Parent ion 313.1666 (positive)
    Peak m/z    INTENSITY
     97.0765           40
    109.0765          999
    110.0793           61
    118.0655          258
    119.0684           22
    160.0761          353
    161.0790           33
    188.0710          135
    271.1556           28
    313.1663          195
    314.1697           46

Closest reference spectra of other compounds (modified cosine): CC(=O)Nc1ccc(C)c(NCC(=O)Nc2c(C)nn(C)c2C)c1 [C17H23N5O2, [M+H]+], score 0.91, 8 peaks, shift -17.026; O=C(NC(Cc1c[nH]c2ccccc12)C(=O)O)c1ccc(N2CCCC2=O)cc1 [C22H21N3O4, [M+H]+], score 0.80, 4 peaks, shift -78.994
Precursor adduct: [M+H]+
Neutral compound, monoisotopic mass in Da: 312.1586
State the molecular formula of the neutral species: C17H20N4O2
Interpreted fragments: 188.0710 C11H10NO2+; 160.0761 C10H10NO+; 118.0655 C8H8N+; 109.0765 C6H9N2+; 97.0765 C5H9N2+
Substance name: (2S)-1-acetyl-N-[(1,3-dimethyl-1H-pyrazol-5-yl)methyl]-2,3-dihydro-1H-indole-2-carboxamide
Putative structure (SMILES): CC(=O)N1c2ccccc2CC1C(=O)NCc1cc(C)nn1C
MS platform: Bruker timsTOF Pro 2
Collision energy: 20 eV
Collision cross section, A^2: 177.5
